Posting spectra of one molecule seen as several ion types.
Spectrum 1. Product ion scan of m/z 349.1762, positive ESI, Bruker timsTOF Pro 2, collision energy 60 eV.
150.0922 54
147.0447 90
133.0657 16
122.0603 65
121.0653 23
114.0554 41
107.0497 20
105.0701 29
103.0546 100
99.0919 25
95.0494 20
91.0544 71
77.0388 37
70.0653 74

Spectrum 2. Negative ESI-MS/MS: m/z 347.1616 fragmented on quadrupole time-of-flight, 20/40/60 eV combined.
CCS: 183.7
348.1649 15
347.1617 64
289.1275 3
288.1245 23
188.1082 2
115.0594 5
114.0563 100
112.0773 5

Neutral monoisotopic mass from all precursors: 348.1689 from 349.1762 as [M+H]+; 348.1689 from 347.1616 as [M-H]-.
- Predicted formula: C18H24N2O5
- Formula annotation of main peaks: from the [M-H]- precursor, 288.1245 C16H18NO4-; 114.0563 C5H8NO2-; 112.0773 C6H10NO-
- Output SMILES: CCOc1ccccc1C(CC(=O)N1CCCC1C(=O)O)NC(C)=O
